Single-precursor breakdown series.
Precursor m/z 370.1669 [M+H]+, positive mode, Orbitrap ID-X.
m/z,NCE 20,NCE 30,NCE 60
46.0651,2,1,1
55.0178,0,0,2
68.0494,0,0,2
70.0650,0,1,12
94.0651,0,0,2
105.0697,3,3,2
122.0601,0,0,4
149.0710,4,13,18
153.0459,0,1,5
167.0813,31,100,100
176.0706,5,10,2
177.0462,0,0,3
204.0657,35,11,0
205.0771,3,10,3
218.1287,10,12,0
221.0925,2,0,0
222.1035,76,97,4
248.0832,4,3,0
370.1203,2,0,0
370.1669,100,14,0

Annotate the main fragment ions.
222.1035 C11H13FN3O+; 218.1287 C12H16N3O+; 149.0710 C8H9N2O+; 70.0650 C4H8N+
Suggest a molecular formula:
C19H20FN5O2
Structural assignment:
N(c1nc2c(F)cccc2o1)C1CCN(C(=O)c2n[nH]c3c2CCCC3)C1
